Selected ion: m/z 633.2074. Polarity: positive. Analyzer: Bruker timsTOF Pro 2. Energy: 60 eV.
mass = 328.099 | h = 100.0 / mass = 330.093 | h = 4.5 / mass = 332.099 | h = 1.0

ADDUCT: [2M+Na]+
NEUTRAL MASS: 305.1086
FORMULA: C16H19NO3S
